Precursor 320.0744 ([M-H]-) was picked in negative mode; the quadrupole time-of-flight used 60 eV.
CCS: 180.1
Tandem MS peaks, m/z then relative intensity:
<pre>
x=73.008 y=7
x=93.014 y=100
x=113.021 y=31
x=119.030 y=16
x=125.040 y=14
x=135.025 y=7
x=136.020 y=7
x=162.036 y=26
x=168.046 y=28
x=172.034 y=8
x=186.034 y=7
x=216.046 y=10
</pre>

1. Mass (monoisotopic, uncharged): 321.0813
2. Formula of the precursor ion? C16H12F2NO4-
3. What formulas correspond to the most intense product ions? 168.046 C11H6NO-, 113.021 C6H3F2-, 93.014 C6H2F-
4. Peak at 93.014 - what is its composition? C6H2F-
5. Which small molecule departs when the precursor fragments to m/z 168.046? C5H6F2O3
6. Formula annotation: C16H13F2NO4
7. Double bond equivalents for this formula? 10
8. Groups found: carboxylic acid, amide, benzene ring, furan, aryl fluoride
9. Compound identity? 5-{cyclopropyl[(2,6-difluorophenyl)methyl]carbamoyl}furan-3-carboxylic acid
10. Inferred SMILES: O=C(O)c1coc(C(=O)N(Cc2c(F)cccc2F)C2CC2)c1
